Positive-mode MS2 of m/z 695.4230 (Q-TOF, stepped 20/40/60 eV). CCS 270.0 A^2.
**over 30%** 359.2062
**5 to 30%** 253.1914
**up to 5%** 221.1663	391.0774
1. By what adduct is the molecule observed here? [2M+Na]+
2. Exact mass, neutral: 336.2161
3. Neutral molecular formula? C17H28N4O3
4. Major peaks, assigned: 359.2062 C17H28N4NaO3+; 253.1914 C14H25N2O2+
5. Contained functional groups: amide; methoxy; tertiary amine; pyrrolidine
6. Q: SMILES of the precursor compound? COC1CC(c2nnc(C)o2)N(CC(=O)NCC2CCCCC2)C1
